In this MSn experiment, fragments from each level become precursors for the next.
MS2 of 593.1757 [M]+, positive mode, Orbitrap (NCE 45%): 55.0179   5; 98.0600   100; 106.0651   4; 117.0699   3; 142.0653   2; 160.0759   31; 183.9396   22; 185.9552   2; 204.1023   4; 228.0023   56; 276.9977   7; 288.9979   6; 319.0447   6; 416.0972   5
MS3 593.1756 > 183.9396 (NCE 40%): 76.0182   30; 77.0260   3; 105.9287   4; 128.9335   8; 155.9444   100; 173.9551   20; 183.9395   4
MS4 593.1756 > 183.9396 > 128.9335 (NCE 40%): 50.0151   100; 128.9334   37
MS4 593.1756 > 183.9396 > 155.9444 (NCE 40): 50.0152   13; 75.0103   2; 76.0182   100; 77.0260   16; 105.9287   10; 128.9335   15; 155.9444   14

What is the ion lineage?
C30H34BrN4O4+ -(C24H31N3O3)-> C6H3BrNO+ -(C2HNO)-> C4H2Br+
C30H34BrN4O4+ -(C24H31N3O3)-> C6H3BrNO+ -(CO)-> C5H3BrN+
Q: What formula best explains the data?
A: C30H34BrN4O4+
Q: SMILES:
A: CCC[n+]1cc(Br)cc(C(=O)N(CCC(=O)NCCOC(=O)N2CCc3ccccc3C2)c2ccccc2)c1
